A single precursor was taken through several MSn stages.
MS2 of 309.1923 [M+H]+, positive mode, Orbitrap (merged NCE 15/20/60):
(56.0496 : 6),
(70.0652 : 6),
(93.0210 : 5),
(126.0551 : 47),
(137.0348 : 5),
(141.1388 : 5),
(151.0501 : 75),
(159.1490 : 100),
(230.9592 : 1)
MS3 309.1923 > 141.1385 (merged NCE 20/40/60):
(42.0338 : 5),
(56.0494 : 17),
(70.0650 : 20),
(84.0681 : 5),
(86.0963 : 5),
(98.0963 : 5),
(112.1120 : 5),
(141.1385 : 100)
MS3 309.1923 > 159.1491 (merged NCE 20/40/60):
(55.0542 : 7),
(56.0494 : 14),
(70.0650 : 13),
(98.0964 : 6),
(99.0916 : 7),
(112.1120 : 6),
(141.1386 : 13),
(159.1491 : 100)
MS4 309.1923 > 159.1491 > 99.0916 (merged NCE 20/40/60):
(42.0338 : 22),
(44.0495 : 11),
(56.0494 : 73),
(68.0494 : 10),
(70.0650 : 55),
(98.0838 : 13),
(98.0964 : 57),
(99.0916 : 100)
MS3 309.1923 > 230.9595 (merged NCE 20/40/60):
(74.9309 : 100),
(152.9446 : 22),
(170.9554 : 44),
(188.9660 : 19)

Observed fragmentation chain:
C15H25N4O3+ -(C7H8N2O3)-> C8H17N2+
C15H25N4O3+ -(C7H6N2O2)-> C8H19N2O+ -(C3H8O)-> C5H11N2+
Formula: C15H24N4O3
Smiles: OC(CC)CN1CCN(C(=O)Nc2cccc(OC)n2)CC1
